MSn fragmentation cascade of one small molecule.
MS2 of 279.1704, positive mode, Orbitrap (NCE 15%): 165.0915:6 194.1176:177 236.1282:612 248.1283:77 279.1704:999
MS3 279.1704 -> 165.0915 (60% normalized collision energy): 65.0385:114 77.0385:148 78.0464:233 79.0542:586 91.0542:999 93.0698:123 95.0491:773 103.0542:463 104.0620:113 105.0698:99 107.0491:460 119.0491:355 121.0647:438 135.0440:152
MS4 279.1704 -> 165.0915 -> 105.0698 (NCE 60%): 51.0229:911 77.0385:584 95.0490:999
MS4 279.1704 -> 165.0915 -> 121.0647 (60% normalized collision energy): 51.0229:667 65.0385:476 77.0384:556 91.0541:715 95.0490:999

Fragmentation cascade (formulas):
C15H23N2O3+ -(C5H10N2O)-> C10H13O2+ -(C2H4O2)-> C8H9+
C15H23N2O3+ -(C5H10N2O)-> C10H13O2+ -(C2H4O)-> C8H9O+
Q: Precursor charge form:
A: [M+H]+
Q: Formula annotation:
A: C15H22N2O3
Q: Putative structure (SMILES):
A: CNCCC(=O)N1CCc2cc(OC)c(OC)cc2C1
